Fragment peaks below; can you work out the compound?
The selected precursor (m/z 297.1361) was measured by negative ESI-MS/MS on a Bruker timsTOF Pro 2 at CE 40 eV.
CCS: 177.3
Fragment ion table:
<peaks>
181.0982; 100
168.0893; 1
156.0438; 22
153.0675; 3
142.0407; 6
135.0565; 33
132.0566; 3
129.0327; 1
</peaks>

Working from [M-H]-: M = 297.1361 + 1.0073 = 298.1434 Da.
Accurate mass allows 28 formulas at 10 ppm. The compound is C16H18N4O2 (+1.3 ppm, 10 rings plus double bonds).
Going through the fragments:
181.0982 C9H13N2O2-, loss of C7H4N2
153.0675 C7H9N2O2-, loss of C9H8N2
135.0565 C7H7N2O-, loss of C9H10N2O
Result: 5-(1-ethoxycyclopentyl)-3-{1H-pyrrolo[3,2-c]pyridin-4-yl}-1,2,4-oxadiazole | C16H18N4O2 | CCOC1(c2nc(-c3nccc4[nH]ccc34)no2)CCCC1
